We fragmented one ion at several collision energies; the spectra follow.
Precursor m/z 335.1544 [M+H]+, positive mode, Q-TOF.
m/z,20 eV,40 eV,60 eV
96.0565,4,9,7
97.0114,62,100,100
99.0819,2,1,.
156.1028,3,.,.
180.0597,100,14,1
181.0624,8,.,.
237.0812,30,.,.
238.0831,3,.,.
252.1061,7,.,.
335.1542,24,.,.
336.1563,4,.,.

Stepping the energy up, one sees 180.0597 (C8H10N3S+) lose its lead to 97.0114 (C5H5S+).
Q: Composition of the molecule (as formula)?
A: C16H22N4O2S
Q: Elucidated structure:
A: CC(C)(C)CC(=O)NCC(=O)Nc1ccnn1Cc1ccsc1
